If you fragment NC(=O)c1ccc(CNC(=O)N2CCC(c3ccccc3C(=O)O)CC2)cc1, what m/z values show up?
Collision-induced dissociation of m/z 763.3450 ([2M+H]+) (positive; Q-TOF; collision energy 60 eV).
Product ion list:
117.071;11 "C9H9+",143.087;19 "C11H11+",145.102;3 "C11H13+",170.097;2 "C12H12N+",171.081;6 "C12H11O+",188.108;87 "C12H14NO+",206.118;100 "C12H16NO2+",214.087;3 "C13H12NO2+",232.098;15 "C13H14NO3+",382.177;5 "C21H24N3O4+"
